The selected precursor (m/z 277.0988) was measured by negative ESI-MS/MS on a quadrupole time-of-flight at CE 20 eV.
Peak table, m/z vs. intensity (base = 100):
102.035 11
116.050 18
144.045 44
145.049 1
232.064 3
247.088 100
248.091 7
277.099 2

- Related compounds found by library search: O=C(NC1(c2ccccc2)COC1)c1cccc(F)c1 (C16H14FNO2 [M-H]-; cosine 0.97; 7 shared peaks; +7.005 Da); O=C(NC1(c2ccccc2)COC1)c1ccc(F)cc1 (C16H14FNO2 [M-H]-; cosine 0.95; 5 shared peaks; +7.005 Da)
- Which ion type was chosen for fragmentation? [M-H]-
- Write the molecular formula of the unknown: C17H14N2O2
- Major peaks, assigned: 247.088 C16H11N2O-; 232.064 C15H8N2O-; 144.045 C9H6NO-; 116.050 C8H6N-; 102.035 C7H4N-
- Parent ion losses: CH2O (formaldehyde) to 247.088
- SMILES: N#Cc1ccc(C(=O)NC2(c3ccccc3)COC2)cc1
